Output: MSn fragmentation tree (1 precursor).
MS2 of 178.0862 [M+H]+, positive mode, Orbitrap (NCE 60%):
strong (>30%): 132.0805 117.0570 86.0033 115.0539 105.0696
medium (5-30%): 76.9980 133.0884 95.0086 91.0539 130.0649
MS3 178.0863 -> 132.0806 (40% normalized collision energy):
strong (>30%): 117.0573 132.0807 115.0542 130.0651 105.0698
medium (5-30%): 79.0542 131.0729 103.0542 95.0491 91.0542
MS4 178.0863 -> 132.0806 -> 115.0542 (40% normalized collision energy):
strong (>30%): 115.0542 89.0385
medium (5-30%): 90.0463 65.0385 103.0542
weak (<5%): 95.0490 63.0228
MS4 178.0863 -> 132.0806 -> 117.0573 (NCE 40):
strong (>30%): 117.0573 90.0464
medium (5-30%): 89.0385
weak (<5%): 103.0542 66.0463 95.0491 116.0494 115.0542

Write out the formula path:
C10H12NO2+ -(CH2O2)-> C9H10N+ -(H3N)-> C9H7+
C10H12NO2+ -(CH2O2)-> C9H10N+ -(CH3)-> C8H7N+
Formula: C10H11NO2
Smiles: O=C(O)Cc1ccc2c(c1)NCC2
